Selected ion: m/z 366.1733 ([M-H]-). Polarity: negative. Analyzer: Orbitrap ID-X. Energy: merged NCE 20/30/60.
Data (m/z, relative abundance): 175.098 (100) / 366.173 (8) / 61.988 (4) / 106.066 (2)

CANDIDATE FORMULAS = C13H30N5O3PS (-0.3 ppm), C20H30FNS2 (+0.6 ppm), C20H22FN5O (-0.7 ppm), C22H26ClN3 (-2.6 ppm), C15H31ClN3O3P (+3.9 ppm); 23 CHNOPSFCl formulas within 5 ppm
FORMULA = C20H22FN5O
FRAGMENTS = 175.098 C9H11N4-
SMILES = CC(C)c1nnc2ccc(NC(=O)NC3CC(c4cccc(F)c4)C3)cn12
